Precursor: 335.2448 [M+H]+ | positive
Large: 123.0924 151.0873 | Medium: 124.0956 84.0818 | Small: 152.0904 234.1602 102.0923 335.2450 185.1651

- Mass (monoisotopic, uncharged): 334.2369
- Formula: C18H30N4O2
- Which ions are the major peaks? 234.1602 C13H20N3O+, 151.0873 C8H11N2O+, 123.0924 C7H11N2+, 84.0818 C5H10N+
- Which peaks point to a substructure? 84.0818 = tetrahydropyridinium (piperidine type)
- What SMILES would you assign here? Cc1nn(C)c(C)c1CC(=O)N1CCC(N2CCOC(C)C2)CC1
- Structure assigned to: 1-[4-(2-methylmorpholin-4-yl)piperidin-1-yl]-2-(1,3,5-trimethyl-1H-pyrazol-4-yl)ethan-1-one
- Instrument: Bruker timsTOF Pro 2
- Which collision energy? 40 eV
- CCS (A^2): 176.5
